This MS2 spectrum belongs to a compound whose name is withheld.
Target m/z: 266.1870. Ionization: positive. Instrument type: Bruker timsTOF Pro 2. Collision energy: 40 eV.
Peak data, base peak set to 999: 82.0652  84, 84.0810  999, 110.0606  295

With [M+H]+ as the ion type, we get M = 266.1870 - 1.0073 = 265.1797.
7 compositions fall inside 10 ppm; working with C14H23N3O2 (+2.6 ppm; RDBE 5).
Fragment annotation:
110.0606 C6H8NO+, loss of C8H16N2O
84.0810 C5H10N+, loss of C9H14N2O2; tetrahydropyridinium (piperidine type)
82.0652 C5H8N+, loss of C9H16N2O2
Fragments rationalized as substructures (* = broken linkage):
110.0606 *C(=O)C1CCCCN1
84.0810 *C1CCCCN1
82.0652 *C1CCCCN1
Result: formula C14H23N3O2, SMILES CCc1noc(CC)c1CNC(=O)C1CCCCN1
